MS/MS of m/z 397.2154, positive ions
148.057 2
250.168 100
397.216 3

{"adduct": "[M+H]+", "formula": "C21H25FN6O", "precursor_ion": "C21H26FN6O+", "fragments": "250.168 C12H20N5O+", "smiles": "CNC(=O)c1nc(C)c(C)c(N2CCC(NCc3cc4c(F)cccc4[nH]3)C2)n1", "instrument": "Bruker timsTOF Pro 2", "collision_energy": "20 eV", "ccs": "183.8"}
